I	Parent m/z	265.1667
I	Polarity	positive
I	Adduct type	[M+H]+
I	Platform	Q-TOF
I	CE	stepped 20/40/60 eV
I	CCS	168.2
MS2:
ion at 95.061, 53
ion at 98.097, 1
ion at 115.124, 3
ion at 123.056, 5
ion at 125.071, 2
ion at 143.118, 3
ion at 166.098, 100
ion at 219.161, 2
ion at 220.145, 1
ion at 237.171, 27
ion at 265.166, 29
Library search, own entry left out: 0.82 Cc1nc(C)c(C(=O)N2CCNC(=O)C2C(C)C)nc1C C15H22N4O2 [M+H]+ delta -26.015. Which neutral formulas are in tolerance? C13H20N4O2 (+3.0 ppm), C12H24O6 (+8.1 ppm), C10H24N4O2S (-9.7 ppm); 8 CHNOPSFCl formulas within 10 ppm. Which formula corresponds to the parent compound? C13H20N4O2. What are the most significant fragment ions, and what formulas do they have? 237.171 C12H21N4O+, 166.098 C8H12N3O+, 123.056 C6H7N2O+, 115.124 C6H15N2+, 95.061 C5H7N2+. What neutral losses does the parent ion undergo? CO (carbon monoxide) to 237.171. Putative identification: 4-[2-(1-methyl-1H-pyrazol-4-yl)acetyl]-3-propylpiperazin-2-one. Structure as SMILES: CCCC1C(=O)NCCN1C(=O)Cc1cnn(C)c1.
